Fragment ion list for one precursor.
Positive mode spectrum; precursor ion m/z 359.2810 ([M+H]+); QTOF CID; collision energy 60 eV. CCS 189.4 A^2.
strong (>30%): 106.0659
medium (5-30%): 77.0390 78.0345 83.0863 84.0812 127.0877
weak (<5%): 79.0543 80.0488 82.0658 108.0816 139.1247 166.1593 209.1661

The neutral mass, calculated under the [M+H]+ assumption, is 359.2810 - 1.0073 = 358.2737 Da.
11 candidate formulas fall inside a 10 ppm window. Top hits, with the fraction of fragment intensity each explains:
C21H34N4O +1.3 ppm, 95%
C18H35FN4O2 -1.9 ppm, 23%
C14H31FN10 +5.6 ppm, 91%
With C21H34N4O, the peak at m/z 127.0877 becomes C6H11N2O+; with C14H31FN10 it stays unassigned.
Highest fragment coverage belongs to C21H34N4O, which deviates by +1.3 ppm and has RDBE 7.
Peak-by-peak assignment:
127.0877 C6H11N2O+, loss of C15H24N2
106.0659 C7H8N+, loss of C14H27N3O
84.0812 C5H10N+, loss of C16H25N3O; tetrahydropyridinium (piperidine type)
78.0345 C5H4N+, loss of C16H31N3O
77.0390 C6H5+, loss of C15H30N4O
Result: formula C21H34N4O, SMILES CCN(C(=O)NC1CCN(C2CCCCC2)CC1)C(C)c1cccnc1
Isomeric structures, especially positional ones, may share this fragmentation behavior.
